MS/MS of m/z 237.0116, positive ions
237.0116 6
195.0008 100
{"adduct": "[M+H]+", "formula": "C5H8N4O3S2", "neutral_losses": "C2H2O (ketene) to 195.0008", "name": "methazolamide", "smiles": "CC(=O)N=c1sc(S(N)(=O)=O)nn1C", "instrument": "Orbitrap ID-X", "collision_energy": "20% (normalized)"}
